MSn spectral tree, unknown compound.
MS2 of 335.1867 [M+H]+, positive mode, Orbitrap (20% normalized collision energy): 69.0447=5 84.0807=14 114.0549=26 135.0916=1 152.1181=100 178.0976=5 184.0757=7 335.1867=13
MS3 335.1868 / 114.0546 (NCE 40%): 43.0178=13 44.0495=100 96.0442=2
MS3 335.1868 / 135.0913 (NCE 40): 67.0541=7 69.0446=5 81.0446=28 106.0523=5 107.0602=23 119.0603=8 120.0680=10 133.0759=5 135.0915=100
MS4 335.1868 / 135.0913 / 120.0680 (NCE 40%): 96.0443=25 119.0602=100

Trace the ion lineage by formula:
C20H23N4O+, minus C12H12N2O gives C8H11N2+, minus CH3 gives C7H8N2+
1. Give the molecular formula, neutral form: C20H22N4O
2. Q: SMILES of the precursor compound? C(c1ccccc1)c1ccc(C(=O)N2CCCCC2c2ncc[nH]2)[nH]1
